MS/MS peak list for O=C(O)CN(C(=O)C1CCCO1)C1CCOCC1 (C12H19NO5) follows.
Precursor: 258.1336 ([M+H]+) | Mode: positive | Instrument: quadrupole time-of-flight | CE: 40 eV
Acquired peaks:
M/Z, RA, annotation
67.055, 0.066, C5H7+
71.050, 1.000, C4H7O+
76.040, 0.078, C2H6NO2+
85.065, 0.150, C5H9O+
88.040, 0.219, C3H6NO2+
160.097, 0.059, C7H14NO3+
CCS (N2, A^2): 155.3
